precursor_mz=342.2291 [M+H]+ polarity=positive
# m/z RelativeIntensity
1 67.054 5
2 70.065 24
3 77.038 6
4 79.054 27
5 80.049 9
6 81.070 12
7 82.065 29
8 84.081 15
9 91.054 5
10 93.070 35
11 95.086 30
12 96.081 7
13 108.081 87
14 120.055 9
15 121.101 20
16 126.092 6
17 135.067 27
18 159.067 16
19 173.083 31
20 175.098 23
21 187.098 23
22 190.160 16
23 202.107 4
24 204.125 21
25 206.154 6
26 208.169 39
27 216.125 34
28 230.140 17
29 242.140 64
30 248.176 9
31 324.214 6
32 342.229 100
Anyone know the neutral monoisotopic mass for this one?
341.2216
Formulas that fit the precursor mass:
C19H27N5O (+0.8 ppm), C15H32FNO6 (+1.3 ppm), C19H32FNOS (+8.7 ppm); 19 CHNOPSFCl formulas within 10 ppm
Proposed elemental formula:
C19H27N5O
Product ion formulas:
242.140 C13H16N5+, 216.125 C11H14N5+, 208.169 C13H22NO+, 108.081 C7H10N+, 93.070 C7H9+
double_bond_equivalents:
9
Structure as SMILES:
c1cn2nc(NC3CCN(CC4CCC5(CCCC5)O4)C3)ccc2n1
Give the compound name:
N-{imidazo[1,2-b]pyridazin-6-yl}-1-({1-oxaspiro[4.4]nonan-2-yl}methyl)pyrrolidin-3-amine
Instrument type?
Bruker timsTOF Pro 2
Collision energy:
40 eV
Collision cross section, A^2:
179.3
